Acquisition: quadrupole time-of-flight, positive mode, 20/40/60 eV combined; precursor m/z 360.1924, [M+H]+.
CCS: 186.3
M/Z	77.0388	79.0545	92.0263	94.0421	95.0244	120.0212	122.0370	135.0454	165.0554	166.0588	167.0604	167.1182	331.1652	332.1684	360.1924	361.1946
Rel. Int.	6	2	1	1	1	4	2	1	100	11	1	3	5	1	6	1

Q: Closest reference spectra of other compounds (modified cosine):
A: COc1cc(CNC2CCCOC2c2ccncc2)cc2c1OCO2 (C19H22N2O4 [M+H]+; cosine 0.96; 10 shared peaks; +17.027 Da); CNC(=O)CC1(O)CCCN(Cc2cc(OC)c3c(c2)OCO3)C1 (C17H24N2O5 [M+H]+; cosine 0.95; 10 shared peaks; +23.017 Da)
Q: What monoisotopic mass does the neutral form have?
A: 359.1845
Q: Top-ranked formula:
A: C19H25N3O4
Q: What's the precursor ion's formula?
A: C19H26N3O4+
Q: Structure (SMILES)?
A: CCn1nccc1C1OCCC1CNCc1cc(OC)c2c(c1)OCO2
Q: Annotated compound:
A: {[(2R,3S)-2-(1-ethyl-1H-pyrazol-5-yl)oxolan-3-yl]methyl}[(7-methoxy-1,3-dioxaindan-5-yl)methyl]amine
